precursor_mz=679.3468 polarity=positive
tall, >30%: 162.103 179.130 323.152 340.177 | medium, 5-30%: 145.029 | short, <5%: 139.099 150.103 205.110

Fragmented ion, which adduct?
[2M+H]+
Formula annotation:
C18H21N5O2
Suggested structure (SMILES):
NC(=O)c1ccc(CC(=O)NCc2nnc(C3CC3)n2C2CC2)cc1
MS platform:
Bruker timsTOF Pro 2
CE:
60 eV
Collision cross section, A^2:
243.5
